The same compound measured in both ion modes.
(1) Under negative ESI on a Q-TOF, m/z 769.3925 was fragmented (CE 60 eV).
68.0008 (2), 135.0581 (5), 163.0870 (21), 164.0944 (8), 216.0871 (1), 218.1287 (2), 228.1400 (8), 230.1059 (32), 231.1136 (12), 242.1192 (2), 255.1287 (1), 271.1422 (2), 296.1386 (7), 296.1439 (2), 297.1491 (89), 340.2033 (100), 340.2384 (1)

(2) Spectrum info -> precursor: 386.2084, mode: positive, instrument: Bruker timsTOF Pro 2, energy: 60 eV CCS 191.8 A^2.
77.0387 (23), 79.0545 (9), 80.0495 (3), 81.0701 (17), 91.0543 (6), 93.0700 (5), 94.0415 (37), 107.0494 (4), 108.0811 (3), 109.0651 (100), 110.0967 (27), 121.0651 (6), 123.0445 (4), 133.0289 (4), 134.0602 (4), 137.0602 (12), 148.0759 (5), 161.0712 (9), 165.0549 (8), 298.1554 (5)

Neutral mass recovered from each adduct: 385.1999 from 769.3925 as [2M-H]-; 385.2011 from 386.2084 as [M+H]+.
Q: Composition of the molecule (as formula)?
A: C21H27N3O4
Q: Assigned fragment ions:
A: from the [2M-H]- precursor, 340.2033 C20H26N3O2-; 296.1386 C17H18N3O2-; 228.1400 C15H18NO-; 163.0870 C9H11N2O-; 135.0581 C7H7N2O-
Q: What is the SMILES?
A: COc1cccc(C(C(=O)O)N2CC3CCCC3(c3nc(C(C)C)no3)C2)c1
